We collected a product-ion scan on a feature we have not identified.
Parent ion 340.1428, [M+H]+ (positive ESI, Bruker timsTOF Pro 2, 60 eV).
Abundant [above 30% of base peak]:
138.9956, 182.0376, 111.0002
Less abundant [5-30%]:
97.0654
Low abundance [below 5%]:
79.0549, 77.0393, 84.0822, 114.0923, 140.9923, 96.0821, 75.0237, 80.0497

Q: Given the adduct [M+H]+, what is the neutral mass? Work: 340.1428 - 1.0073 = 339.1355 Da.
At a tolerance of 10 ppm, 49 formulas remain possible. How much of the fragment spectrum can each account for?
C16H22ClN3O3 +1.6 ppm, 100%
C15H22N3O4P +2.2 ppm, 100%
C14H18FN5O4 +3.7 ppm, 100%
On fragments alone C16H22ClN3O3 and C15H22N3O4P are a draw. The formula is C16H22ClN3O3 (+1.6 ppm, RDBE 7).
Which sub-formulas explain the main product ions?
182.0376 C9H9ClNO+, loss of C7H14N2O2
138.9956 C7H4ClO+, loss of C9H19N3O2
111.0002 C6H4Cl+, loss of C10H19N3O3
97.0654 C6H9O+, loss of C10H14ClN3O2
79.0549 C6H7+, loss of C10H16ClN3O3
The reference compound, NC(C(=O)NCCNC(=O)c1ccc(Cl)cc1)C1CCOCC1, has the formula C16H22ClN3O3.
